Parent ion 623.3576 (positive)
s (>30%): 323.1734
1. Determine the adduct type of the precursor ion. [2M+Na]+
2. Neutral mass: 300.1838
3. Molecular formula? C18H24N2O2
4. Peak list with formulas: 323.1734 C18H24N2NaO2+
5. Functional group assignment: amide; alcohol; benzene ring; indole
6. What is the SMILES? CC(O)C1(NC(=O)c2cc3cc(C(C)(C)C)ccc3[nH]2)CC1
7. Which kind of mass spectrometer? Bruker timsTOF Pro 2
8. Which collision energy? 40 eV
9. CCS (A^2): 267.0
